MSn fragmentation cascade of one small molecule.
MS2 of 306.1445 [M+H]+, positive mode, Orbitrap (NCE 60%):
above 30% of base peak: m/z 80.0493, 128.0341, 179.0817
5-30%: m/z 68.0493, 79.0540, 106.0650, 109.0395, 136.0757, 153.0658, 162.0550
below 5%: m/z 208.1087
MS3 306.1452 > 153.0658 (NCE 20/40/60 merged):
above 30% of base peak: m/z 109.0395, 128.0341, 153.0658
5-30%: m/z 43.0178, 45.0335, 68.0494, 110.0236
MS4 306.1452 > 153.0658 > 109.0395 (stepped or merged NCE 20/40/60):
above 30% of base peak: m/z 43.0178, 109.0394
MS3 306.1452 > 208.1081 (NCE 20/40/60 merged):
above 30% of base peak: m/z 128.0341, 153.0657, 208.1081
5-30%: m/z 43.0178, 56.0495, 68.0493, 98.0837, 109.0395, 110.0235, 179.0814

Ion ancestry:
C15H20N3O4+ -(C8H11NO2)-> C7H9N2O2+ -(C2H4O)-> C5H5N2O+
C15H20N3O4+ -(C5H6O2)-> C10H14N3O2+
- Composition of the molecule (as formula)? C15H19N3O4
- Putative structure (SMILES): Cc1cc(C(=O)N2CCN(CC(O)c3ccco3)CC2)no1
